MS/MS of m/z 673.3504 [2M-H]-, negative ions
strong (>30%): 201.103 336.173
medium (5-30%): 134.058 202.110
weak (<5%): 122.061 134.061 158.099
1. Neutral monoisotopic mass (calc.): 337.1790
2. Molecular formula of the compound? C20H23N3O2
3. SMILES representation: CCCn1cc(C(=O)NCc2c(C)cc(C)[nH]c2=O)c2ccccc21
4. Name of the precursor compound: N-[(4,6-dimethyl-2-oxo-1,2-dihydropyridin-3-yl)methyl]-1-propyl-1H-indole-3-carboxamide
5. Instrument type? Bruker timsTOF Pro 2
6. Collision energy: 20/40/60 eV combined
7. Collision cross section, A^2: 248.7
